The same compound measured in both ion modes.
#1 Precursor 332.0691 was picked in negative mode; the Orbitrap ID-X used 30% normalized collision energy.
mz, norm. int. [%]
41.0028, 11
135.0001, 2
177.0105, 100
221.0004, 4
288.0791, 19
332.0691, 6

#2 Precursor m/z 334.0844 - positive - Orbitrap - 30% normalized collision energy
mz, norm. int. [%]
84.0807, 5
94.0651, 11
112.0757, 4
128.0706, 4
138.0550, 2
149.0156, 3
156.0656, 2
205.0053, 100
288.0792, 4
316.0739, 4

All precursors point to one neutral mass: 333.0764 from 332.0691 as [M-H]-; 333.0771 from 334.0844 as [M+H]+.
{"formula": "C17H16ClNO4", "fragments": "from the [M-H]- precursor, 288.0791 C16H15ClNO2-, 177.0105 C10H6ClO-, 41.0028 C2HO-", "smiles": "O=C(O)C1CCCN(C(=O)c2ccc(-c3ccccc3Cl)o2)C1", "name": "1-[5-(2-chlorophenyl)furan-2-carbonyl]piperidine-3-carboxylic acid"}
